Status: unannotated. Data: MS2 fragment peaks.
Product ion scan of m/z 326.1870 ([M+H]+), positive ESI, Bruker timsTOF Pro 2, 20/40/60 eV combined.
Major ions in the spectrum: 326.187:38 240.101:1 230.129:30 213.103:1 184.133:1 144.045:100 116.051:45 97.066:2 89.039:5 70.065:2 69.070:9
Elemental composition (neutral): C19H23N3O2
Compound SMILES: O=C(NC1CCN(C(=O)C2CCCC2)C1)c1cccc2cc[nH]c12
